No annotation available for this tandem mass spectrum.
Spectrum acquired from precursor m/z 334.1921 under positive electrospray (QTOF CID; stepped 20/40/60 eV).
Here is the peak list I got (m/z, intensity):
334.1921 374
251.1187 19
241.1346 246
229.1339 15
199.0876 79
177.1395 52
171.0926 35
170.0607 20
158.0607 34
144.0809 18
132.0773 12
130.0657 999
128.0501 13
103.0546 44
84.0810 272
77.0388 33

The [M+H]+ assignment implies a neutral mass of 334.1921 - 1.0073 = 333.1848 Da.
Got 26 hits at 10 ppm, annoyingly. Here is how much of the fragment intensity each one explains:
C18H24FN3O2 -1.3 ppm, 97%
C21H23N3O +2.1 ppm, 98%
C14H20FN9 +6.8 ppm, 77%
C18H27N3OS -8.0 ppm, 97%
Result: C21H23N3O explains the most MS/MS signal at +2.1 ppm, RDBE 12.
Key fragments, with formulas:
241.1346 C15H17N2O+, loss of C6H7N
199.0876 C12H11N2O+, loss of C9H13N
177.1395 C11H17N2+, loss of C10H7NO
171.0926 C11H11N2+, loss of C10H13NO
158.0607 C10H8NO+, loss of C11H16N2
130.0657 C9H8N+, loss of C12H16N2O; indolylmethyl (quinolinium)
103.0546 C8H7+, loss of C13H17N3O
84.0810 C5H10N+, loss of C16H14N2O; tetrahydropyridinium (piperidine type)
77.0388 C6H5+, loss of C15H19N3O; phenyl
Fragmentation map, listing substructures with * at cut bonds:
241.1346 *C1CCN(C(=O)Cc2c[nH]c3ccccc23)CC1
177.1395 *N1CCC(Nc2ccccc2)CC1
158.0607 *C(=O)Cc1c[nH]c2ccccc12
130.0657 *Cc1c[nH]c2ccccc12
Note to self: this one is O=C(Cc1c[nH]c2ccccc12)N1CCC(Nc2ccccc2)CC1, C21H23N3O.
